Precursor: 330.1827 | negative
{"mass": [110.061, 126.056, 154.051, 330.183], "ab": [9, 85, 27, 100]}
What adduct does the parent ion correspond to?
[M-H]-
Candidate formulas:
C9H27FN7O3P (+0.8 ppm), C18H25N3O3 (+1.2 ppm), C16H24F3N3O (+8.5 ppm), C15H29N3O3S (-9.0 ppm); 24 CHNOPSFCl formulas within 10 ppm
Assigned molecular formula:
C18H25N3O3
Formula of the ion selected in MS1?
C18H24N3O3-
Q: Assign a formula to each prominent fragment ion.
154.051 C7H8NO3-, 126.056 C6H8NO2-, 110.061 C6H8NO-
Structure, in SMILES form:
Cc1cccc(N2CCN(C(=O)CN3CCCC3C(=O)O)CC2)c1
MS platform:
Bruker timsTOF Pro 2
Collision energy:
stepped 20/40/60 eV
Collision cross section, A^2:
188.4
